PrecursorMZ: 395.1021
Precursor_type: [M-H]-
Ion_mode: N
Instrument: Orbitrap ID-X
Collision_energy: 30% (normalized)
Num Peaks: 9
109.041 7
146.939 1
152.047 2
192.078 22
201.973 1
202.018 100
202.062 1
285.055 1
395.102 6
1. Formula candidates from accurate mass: C14H18Cl2N10 (+0.2 ppm), C19H17ClN6O2 (-2.0 ppm), C15H25Cl2F3O4 (+3.0 ppm), C11H23F2N2O9P (-3.9 ppm); 96 CHNOPSFCl formulas within 5 ppm
2. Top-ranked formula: C19H17ClN6O2
3. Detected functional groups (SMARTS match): amide; ketone; nitrile; benzene ring; pyrazole; aryl chloride
4. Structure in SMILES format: CC(=O)c1cc(C(=O)NC(C)Cn2ccc(-c3ccc(C#N)c(Cl)c3)n2)[nH]n1
